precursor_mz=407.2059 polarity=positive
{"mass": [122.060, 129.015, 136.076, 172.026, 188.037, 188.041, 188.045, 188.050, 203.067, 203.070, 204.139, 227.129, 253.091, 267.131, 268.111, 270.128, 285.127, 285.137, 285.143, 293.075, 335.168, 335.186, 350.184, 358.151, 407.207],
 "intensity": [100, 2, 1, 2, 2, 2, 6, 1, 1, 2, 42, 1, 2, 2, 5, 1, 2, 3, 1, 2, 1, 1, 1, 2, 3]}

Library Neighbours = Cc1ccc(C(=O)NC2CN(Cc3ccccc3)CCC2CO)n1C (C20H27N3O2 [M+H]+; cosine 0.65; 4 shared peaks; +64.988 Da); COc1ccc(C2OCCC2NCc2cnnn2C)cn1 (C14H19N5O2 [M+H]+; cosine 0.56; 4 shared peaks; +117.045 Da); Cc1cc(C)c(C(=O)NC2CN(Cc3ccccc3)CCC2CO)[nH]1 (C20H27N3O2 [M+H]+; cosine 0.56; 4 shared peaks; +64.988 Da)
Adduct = [M+Na]+
Candidate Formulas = C14H28N10OS (-0.4 ppm), C21H28N4O3 (+1.4 ppm), C11H26F6N8 (-4.6 ppm), C14H33FN6OS2 (+6.6 ppm), C14H33N4O6P (+7.6 ppm); 58 CHNOPSFCl formulas within 10 ppm
Formula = C21H28N4O3
Fragments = 204.139 C13H18NO+, 188.045 C9H6N3O2+, 122.060 C7H8NO+
Smiles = COc1ccc(NC(=O)c2cc(C)n(C3CCCCC3)c2C)cc1NC(N)=O
Instrument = Bruker timsTOF Pro 2
Collision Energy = 60 eV
Ccs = 210.9
